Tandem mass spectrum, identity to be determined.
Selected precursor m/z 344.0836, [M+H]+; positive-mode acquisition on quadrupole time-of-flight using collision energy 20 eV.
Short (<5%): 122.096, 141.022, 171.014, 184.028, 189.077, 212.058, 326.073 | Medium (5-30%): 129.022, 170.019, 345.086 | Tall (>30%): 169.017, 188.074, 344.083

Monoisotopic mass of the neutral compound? 343.0757
Calculated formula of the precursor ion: C14H19ClN3O3S+
Annotated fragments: 188.074 C8H14NO2S+, 169.017 C7H6ClN2O+, 129.022 C5H6ClN2+
Fragment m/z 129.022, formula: C5H6ClN2+
Anyone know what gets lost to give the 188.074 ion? C6H5ClN2O
Give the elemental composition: C14H18ClN3O3S
Unsaturation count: 7
Moieties: amide, sulfone, tertiary amine, pyridine, aryl chloride
SMILES: O=C(CN1CCS(=O)(=O)CC1C1CC1)Nc1ccc(Cl)cn1
